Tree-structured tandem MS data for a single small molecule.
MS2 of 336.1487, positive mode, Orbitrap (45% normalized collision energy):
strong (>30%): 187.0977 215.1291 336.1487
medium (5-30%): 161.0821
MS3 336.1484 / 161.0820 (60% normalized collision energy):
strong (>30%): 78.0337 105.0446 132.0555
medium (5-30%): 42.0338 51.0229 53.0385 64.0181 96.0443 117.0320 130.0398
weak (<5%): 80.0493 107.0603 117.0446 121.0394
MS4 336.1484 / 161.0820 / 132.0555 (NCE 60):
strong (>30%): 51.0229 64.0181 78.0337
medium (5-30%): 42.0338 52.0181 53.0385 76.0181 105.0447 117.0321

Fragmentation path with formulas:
C15H22N5O2S+, minus C7H13NO2S gives C8H9N4+, minus CH3N gives C7H6N3+
Adduct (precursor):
[M+H]+
Composition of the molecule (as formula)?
C15H21N5O2S
Enter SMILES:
Cn1ccc2c(N3CCCC(NS(=O)(=O)C4CC4)C3)ncnc21
